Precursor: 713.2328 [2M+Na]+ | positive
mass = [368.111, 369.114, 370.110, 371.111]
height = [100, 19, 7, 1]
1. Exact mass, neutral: 345.1210
2. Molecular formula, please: C16H21F2NO3S
3. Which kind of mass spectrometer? Bruker timsTOF Pro 2
4. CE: 20 eV
5. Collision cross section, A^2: 257.5
